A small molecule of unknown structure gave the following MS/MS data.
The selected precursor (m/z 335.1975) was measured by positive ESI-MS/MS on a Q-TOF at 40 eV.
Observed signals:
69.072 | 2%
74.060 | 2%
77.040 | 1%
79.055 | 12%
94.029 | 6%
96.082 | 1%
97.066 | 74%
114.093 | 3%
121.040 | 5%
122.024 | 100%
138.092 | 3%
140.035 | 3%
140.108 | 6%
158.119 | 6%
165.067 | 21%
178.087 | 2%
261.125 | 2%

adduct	[M+H]+
formula	C18H26N2O4
smiles	CC(C)COc1ncccc1C(=O)N1CCOC2(CCCOC2)C1
